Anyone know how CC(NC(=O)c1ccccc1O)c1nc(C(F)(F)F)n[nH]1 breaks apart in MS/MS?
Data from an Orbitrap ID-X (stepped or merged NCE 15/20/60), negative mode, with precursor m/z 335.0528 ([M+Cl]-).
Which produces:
41.998:4%
93.034:3%
118.029:12%
134.022:2%
136.040:38%
162.028:37%
179.054:12%
299.076:100%
